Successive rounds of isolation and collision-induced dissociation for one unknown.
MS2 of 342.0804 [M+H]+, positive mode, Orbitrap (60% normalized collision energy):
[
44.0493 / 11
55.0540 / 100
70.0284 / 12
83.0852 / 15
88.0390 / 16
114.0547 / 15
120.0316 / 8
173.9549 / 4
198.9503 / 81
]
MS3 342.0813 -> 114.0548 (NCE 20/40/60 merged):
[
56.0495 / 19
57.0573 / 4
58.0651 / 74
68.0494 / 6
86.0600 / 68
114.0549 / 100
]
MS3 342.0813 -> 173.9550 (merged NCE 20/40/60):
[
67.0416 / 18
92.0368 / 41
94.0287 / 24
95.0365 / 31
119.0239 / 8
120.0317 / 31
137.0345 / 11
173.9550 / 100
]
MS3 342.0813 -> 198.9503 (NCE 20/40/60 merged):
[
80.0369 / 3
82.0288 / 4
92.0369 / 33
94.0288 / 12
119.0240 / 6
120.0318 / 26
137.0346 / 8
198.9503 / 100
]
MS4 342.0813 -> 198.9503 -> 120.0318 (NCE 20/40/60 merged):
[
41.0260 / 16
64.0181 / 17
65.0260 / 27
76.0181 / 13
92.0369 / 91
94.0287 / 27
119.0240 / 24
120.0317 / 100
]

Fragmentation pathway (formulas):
C14H21BrN3O2+ -(C9H13BrN2)-> C5H8NO2+
C14H21BrN3O2+ -(C8H17NO)-> C6H4BrN2O+ -(Br)-> C6H4N2O+
FORMULA	C14H20BrN3O2
SMILES	N(C(=O)N1CCOCC1CC(C)C)c1ccncc1Br
